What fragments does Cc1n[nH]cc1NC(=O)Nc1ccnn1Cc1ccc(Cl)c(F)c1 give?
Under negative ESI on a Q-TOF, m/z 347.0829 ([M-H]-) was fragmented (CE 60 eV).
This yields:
73.0072 20
81.0336 747
94.0411 87
108.9849 271
122.0369 999
128.9903 216
143.0055 26
153.9852 54
183.0135 49
